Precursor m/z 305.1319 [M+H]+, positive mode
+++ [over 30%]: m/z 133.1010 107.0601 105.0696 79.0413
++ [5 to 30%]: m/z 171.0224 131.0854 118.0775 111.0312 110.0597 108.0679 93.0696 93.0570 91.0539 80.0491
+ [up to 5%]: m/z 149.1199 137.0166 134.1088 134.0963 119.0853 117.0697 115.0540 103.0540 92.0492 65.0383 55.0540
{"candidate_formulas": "C7H22FN6O2PS (-0.1 ppm), C16H20N2O2S (+0.2 ppm), C10H23Cl2FN4O (+4.4 ppm); 21 CHNOPSFCl formulas within 5 ppm", "formula": "C16H20N2O2S", "smiles": "Cc1cc(C)c(C)c(S(=O)(=O)NCc2ccccn2)c1C", "instrument": "Orbitrap ID-X", "collision_energy": "60% (normalized)"}
